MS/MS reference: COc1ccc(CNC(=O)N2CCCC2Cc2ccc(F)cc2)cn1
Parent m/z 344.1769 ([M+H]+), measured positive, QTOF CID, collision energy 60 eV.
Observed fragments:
Strong (over 30%)	108.045 133.040 165.066 [C8H9N2O2+]
Medium (5 to 30%)	78.035 105.045 106.029 [C6H4NO+] 123.068 [C7H9NO+] 150.043 [C7H6N2O2+]
Weak (up to 5%)	80.050 90.035 94.066 122.060 [C7H8NO+] 135.058
CCS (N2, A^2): 172.9
